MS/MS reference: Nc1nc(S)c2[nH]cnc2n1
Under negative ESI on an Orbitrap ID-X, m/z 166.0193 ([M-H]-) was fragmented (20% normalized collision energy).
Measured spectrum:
mz,intensity,formula
57.9752,3,
107.0358,7,
132.0311,90,C5H2N5-
166.0188,100,C5H4N5S-
